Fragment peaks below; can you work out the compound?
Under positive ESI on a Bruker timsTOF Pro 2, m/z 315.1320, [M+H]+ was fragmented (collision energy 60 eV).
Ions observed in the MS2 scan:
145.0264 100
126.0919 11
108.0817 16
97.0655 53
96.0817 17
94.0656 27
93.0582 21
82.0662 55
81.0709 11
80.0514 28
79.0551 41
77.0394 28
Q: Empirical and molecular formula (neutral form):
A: C15H17F3N2O2
Q: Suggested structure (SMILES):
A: O=C(NCc1c(F)cc(F)cc1F)C12CNCC1CCOC2
